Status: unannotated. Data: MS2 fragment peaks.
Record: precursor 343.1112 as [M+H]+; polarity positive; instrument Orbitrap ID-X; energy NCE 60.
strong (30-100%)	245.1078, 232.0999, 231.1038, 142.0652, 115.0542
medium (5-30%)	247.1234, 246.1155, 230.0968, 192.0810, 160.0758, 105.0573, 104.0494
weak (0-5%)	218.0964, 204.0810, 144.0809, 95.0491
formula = C18H18N2O3S
smiles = COCc1ccccc1NS(=O)(=O)c1cccc2cc(C)cnc12
